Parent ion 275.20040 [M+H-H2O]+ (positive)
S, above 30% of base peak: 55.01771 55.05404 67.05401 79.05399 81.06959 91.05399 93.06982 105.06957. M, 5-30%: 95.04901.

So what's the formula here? C18H28O3
MS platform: Orbitrap ID-X
Collision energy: NCE 60
